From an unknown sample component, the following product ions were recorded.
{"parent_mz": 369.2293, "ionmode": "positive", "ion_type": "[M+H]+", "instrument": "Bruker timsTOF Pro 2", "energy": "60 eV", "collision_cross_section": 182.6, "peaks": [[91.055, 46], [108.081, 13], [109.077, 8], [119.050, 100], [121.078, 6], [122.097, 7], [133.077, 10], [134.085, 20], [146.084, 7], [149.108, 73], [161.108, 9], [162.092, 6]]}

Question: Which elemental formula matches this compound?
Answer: C21H28N4O2
Question: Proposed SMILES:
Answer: CN(C)C(=O)c1cccc(CN2CCc3c(ncn3C)C23CCOCC3)c1
